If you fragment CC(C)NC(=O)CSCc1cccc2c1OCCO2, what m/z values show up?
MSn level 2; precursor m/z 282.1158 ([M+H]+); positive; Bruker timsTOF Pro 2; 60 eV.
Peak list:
mass_to_charge: [65.041, 77.039, 91.055, 93.071, 94.042, 95.049, 103.055, 105.034, 105.070, 107.049, 120.058, 121.065, 123.044, 131.050, 134.038, 149.059]
height: [22, 999, 529, 112, 20, 68, 279, 734, 23, 49, 25, 67, 173, 66, 52, 375]
annotation: [null, "C6H5+", "C7H7+", "C7H9+", "C6H6O+", "C6H7O+", "C8H7+", "C7H5O+", "C8H9+", "C7H7O+", "C8H8O+", "C8H9O+", "C7H7O2+", "C9H7O+", null, "C9H9O2+"]
Ion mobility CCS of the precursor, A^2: 234.0
